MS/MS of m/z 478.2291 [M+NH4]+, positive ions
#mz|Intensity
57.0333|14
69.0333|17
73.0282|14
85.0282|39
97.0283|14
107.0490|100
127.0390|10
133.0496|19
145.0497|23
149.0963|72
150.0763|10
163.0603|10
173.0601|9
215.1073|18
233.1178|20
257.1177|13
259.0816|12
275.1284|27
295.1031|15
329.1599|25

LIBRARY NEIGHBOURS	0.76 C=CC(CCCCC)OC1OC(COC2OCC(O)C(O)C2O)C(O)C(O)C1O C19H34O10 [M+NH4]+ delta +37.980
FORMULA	C21H32O11
FRAGMENTS	149.0963 C10H13O+, 107.0490 C7H7O+, 85.0282 C4H5O2+
DIAGNOSTIC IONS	107.0490 = hydroxybenzyl
CLASS	Fatty Acyls / Fatty acyl glycosides
SMILES	CC(CCc1ccc(O)cc1)OC1OC(COC2OC(CO)C(O)C2O)C(O)C(O)C1O
NAME	6''-Arabinosylrhododendrin
MAIN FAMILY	Betulaceae
INSTRUMENT	Orbitrap ID-X
COLLISION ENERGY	NCE 15/20/60 merged
